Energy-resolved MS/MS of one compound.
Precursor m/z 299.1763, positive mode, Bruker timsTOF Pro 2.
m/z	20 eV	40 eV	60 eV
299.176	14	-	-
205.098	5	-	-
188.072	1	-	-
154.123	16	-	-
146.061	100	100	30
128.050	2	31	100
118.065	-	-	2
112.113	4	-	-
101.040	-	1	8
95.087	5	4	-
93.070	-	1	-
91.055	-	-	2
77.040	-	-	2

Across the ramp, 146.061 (C9H8NO+) is the base peak at the low end and 128.050 (C9H6N+) at the high end.
Adduct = [M+H]+
Fragments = 154.123 C9H16NO+; 146.061 C9H8NO+; 128.050 C9H6N+
Formula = C18H22N2O2
Smiles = O=C1CC(CC(=O)NC2CC3(CCC3)C2)c2ccccc2N1
